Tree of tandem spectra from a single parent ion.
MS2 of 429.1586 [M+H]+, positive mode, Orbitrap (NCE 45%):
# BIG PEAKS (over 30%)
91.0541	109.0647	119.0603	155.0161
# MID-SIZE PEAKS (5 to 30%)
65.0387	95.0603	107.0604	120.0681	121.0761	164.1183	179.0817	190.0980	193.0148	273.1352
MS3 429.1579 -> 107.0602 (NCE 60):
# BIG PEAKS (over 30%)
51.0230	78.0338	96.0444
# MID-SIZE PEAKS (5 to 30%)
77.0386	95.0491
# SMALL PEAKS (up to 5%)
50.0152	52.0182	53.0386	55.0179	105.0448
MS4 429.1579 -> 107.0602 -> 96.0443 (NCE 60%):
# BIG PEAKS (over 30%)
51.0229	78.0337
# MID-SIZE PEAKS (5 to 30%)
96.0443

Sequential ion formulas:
C21H25N4O4S+ -(C15H18N2O4S)-> C6H7N2+
{"formula": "C21H24N4O4S", "name": "1-(4-METHYLBENZENESULFONYL)-5-[4-(PYRIDIN-2-YL)PIPERAZINE-1-CARBONYL]PYRROLIDIN-2-ONE", "smiles": "Cc1ccc(S(=O)(=O)N2C(=O)CCC2C(=O)N2CCN(c3ccccn3)CC2)cc1"}
